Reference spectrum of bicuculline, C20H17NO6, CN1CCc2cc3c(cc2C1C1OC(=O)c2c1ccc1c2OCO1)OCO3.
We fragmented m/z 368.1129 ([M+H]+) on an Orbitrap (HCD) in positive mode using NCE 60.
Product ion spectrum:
Mass;Intensity;Annotation
44.0495;15;C2H6N+
165.0698;10;
176.0706;8;C10H10NO2+
190.0861;14;C11H12NO2+
191.0489;10;
193.0648;8;
219.0441;12;C15H7O2+
221.0598;18;C15H9O2+
223.0755;5;C15H11O2+
233.0597;10;C16H9O2+
249.0543;100;C16H9O3+
251.0701;5;C16H11O3+
261.0544;14;C17H9O3+
277.0495;49;C17H9O4+
279.0652;20;C17H11O4+
307.0603;6;C18H11O5+
